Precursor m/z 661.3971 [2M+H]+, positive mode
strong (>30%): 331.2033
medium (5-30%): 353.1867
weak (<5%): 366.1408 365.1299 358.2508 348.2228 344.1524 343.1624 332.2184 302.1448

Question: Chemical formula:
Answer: C19H26N2O3
Question: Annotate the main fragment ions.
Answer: 331.2033 C19H27N2O3+
Question: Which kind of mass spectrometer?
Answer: Bruker timsTOF Pro 2
Question: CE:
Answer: 20 eV
Question: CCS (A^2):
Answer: 255.7
